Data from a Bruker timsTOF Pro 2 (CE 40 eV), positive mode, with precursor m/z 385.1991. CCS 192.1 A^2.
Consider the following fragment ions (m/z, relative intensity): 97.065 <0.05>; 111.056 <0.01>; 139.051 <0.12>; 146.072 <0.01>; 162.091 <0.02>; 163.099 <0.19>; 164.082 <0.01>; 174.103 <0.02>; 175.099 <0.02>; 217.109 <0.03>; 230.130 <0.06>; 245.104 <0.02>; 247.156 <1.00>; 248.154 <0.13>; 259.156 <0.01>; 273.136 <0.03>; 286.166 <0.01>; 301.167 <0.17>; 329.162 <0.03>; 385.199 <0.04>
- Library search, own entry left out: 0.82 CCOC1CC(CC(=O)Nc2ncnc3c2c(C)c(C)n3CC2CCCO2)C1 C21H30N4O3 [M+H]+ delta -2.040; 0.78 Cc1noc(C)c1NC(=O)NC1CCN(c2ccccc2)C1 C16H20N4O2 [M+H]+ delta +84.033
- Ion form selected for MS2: [M+H]+
- Formulas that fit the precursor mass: C12H30ClN8O2P (+0.1 ppm), C19H24N6O3 (+2.2 ppm), C16H25F5N4O (-7.9 ppm); 75 CHNOPSFCl formulas within 10 ppm
- Composition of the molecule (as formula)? C19H24N6O3
- Major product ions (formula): 301.167 C16H21N4O2+, 247.156 C13H19N4O+, 163.099 C8H11N4+
- What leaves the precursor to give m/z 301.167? C3H4N2O
- What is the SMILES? Cc1noc(CCC(=O)Nc2ncnc3c2c(C)c(C)n3CC2CCCO2)n1
